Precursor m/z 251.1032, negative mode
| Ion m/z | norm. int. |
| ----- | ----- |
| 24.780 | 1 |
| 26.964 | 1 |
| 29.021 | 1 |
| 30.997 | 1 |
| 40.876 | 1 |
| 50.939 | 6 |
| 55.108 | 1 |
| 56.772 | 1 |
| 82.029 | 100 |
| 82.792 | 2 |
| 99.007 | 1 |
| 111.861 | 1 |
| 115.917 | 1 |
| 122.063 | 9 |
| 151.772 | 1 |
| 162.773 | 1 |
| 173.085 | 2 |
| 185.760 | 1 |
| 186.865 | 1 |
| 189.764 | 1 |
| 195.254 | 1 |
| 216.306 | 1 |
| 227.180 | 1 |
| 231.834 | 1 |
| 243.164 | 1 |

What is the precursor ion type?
[M-H]-
Which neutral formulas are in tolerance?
C12H16N2O4 (-2.1 ppm), C12H22ClFS (-4.0 ppm), C15H15F3 (-8.4 ppm); 15 CHNOPSFCl formulas within 10 ppm
Give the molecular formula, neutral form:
C12H16N2O4
Which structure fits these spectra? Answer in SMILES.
Cc1ncoc1C(=O)N1CCCC(C)C1C(=O)O
What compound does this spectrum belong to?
3-methyl-1-(4-methyl-1,3-oxazole-5-carbonyl)piperidine-2-carboxylic acid
Which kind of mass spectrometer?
Bruker timsTOF Pro 2
Collision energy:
60 eV
CCS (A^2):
156.2
